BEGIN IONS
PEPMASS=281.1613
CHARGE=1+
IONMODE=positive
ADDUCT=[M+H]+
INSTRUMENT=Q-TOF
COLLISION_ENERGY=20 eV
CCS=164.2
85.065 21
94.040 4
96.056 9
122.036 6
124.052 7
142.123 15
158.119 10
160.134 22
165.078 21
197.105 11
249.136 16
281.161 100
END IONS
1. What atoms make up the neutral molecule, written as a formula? C13H20N4O3
2. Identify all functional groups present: amide; methoxy; aniline nitrogen
3. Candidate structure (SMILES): COCCN(C(=O)c1nccnc1N)C1CCOC1C
